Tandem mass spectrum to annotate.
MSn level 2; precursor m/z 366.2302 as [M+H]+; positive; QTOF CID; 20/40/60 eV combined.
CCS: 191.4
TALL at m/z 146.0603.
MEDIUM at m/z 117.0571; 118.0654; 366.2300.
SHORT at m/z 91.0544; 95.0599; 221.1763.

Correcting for [M+H]+, the parent compound comes out at 366.2302 - 1.0073 = 365.2229 Da.
Mass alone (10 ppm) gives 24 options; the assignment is C21H27N5O, error +3.7 ppm, RDBE 11.
Assigned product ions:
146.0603 C9H8NO+, loss of C12H20N4
118.0654 C8H8N+, loss of C13H20N4O
117.0571 C8H7N+, loss of C13H21N4O
95.0599 C5H7N2+, loss of C16H21N3O
91.0544 C7H7+, loss of C14H21N5O; benzyl/tropylium
Annotation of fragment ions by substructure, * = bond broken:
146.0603 *C(=O)c1ccc2c(c1)CCN2
118.0654 *c1ccc2c(c1)CCN2
117.0571 *c1ccc2c(c1)CCN2
95.0599 *Cc1nccn1C
The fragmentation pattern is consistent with Cn1ccnc1CN(C(=O)c1ccc2c(c1)CCN2)C1CC12CCNCC2, formula C21H27N5O.
